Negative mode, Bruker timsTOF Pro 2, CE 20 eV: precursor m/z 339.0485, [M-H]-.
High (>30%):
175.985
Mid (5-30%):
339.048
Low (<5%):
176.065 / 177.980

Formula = C14H16N2O4S2
Fragments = 175.985 C5H6NO2S2-
Name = N-(2-ethoxyphenyl)-3-methyl-5-sulfamoylthiophene-2-carboxamide
Smiles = CCOc1ccccc1NC(=O)c1sc(S(N)(=O)=O)cc1C
